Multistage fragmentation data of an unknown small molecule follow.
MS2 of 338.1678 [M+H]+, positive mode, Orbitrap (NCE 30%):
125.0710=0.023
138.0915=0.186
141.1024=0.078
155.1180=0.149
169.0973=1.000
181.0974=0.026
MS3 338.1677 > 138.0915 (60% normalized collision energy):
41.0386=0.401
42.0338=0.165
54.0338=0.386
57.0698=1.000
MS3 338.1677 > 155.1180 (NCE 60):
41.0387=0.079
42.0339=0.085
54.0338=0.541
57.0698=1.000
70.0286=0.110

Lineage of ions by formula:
C17H22F2N3O2+ -(C9H10F2N2O)-> C8H12NO+
C17H22F2N3O2+ -(C9H7F2NO)-> C8H15N2O+
MolecularFormula: C17H21F2N3O2
Which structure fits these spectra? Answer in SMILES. CC1(C)NC(=O)N(CCCN2CCCc3cc(F)cc(F)c32)C1=O
